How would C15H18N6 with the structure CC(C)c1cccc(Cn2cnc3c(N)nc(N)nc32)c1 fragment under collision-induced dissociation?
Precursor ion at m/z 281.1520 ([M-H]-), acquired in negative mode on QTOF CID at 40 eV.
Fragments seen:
- DOMINANT [above 30% of base peak]: 106.029
- INTERMEDIATE [5-30%]: 148.050, 239.131
- MINOR [below 5%]: 132.031
CCS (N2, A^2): 170.0
